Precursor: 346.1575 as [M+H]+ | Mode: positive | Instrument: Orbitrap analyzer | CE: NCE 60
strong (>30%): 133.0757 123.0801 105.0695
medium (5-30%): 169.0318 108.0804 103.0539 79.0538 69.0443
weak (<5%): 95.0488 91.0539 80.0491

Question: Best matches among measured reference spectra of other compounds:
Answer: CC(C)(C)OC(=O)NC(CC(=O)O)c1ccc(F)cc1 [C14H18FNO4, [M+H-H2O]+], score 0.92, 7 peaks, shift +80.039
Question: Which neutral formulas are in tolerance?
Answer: C13H24ClN7S (-0.1 ppm), C18H23N3O2S (-2.5 ppm), C26H19N (-4.4 ppm), C16H22F3N3S (+4.5 ppm); 30 CHNOPSFCl formulas within 5 ppm
Question: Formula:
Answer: C18H23N3O2S
Question: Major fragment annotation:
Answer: 169.0318 C8H9O2S+; 133.0757 C8H9N2+; 105.0695 C8H9+
Question: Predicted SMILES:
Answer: Cc1ccc(S(=O)(=O)N2C3CCC2CC(n2ccnc2)C3)c(C)c1
